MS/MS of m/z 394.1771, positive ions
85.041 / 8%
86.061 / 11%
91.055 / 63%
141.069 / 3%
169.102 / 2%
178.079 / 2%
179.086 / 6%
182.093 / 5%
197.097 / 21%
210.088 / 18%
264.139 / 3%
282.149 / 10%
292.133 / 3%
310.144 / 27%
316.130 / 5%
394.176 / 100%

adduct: [M+H]+
neutral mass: 393.1689
formula: C22H23N3O4
name: 2-(2-benzylphenoxy)-1-[(2R,4R)-4-hydroxy-2-(5-methyl-1,3,4-oxadiazol-2-yl)pyrrolidin-1-yl]ethan-1-one
smiles: Cc1nnc(C2CC(O)CN2C(=O)COc2ccccc2Cc2ccccc2)o1
instrument: Bruker timsTOF Pro 2
collision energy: stepped 20/40/60 eV
ccs: 273.0
